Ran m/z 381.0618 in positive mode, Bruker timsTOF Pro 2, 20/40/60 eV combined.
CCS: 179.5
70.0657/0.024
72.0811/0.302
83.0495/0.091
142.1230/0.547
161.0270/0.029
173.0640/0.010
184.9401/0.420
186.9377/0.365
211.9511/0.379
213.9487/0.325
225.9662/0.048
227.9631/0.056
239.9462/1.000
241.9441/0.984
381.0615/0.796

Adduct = [M+H]+
Neutral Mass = 380.0536
Formula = C17H18BrFN2O2
Smiles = O=C(c1cc2c(F)cc(Br)cc2[nH]1)N(CC1CCOC1)C1CC1
Name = 6-bromo-N-cyclopropyl-4-fluoro-N-[(oxolan-3-yl)methyl]-1H-indole-2-carboxamide
